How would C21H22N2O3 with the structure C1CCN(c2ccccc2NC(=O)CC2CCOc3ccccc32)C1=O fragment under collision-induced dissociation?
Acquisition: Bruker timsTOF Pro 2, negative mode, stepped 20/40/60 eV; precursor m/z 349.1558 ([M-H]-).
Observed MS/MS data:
**+++ 30-100%** 155.0620; 157.0773; 175.0875; 349.1558
**++ 5-30%** 117.0454; 131.0615; 133.0405; 145.0769; 147.0816; 173.0609
**+ 0-5%** 107.0616; 130.0530; 145.0662; 173.0712
